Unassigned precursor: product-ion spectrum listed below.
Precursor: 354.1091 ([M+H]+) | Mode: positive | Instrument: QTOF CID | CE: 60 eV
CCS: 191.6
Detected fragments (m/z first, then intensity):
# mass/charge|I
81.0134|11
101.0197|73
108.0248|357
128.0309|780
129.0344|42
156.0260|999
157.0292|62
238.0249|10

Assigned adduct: [M+H]+. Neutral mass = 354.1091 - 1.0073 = 353.1018 Da.
94 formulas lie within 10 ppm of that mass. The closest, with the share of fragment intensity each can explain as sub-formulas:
C11H15N9O3S -0.1 ppm, 100%
C9H17F2N9S2 +0.5 ppm, 100%
C16H17F2N3O2S +2.5 ppm, 100%
C13H16ClF4N5 -3.4 ppm, 100%
C12H17F2N3O7 -4.6 ppm, 100%
Both C16H17F2N3O2S and C11H15N9O3S account for the product ions equally. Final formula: C16H17F2N3O2S (+2.5 ppm, RDBE 9).
Fragment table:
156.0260 C7H4F2NO+, loss of C9H14N2OS
128.0309 C6H4F2N+, loss of C10H14N2O2S
108.0248 C6H3FN+, loss of C10H15FN2O2S
Fragment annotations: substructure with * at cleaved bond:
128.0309 *Nc1c(F)cc(*)cc1F
Answer: C16H17F2N3O2S, CC(C)(C)CC(=O)Nc1c(F)cc(C(=O)Nc2nccs2)cc1F
